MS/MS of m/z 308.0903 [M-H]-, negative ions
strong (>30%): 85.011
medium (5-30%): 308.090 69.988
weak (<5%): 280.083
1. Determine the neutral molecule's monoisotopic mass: 309.0970
2. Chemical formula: C14H19N3OS2
3. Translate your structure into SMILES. c1(C(=O)NC(c2cccs2)C(C)(C)C)snnc1CC
4. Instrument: Bruker timsTOF Pro 2
5. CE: 20 eV
6. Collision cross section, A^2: 170.5
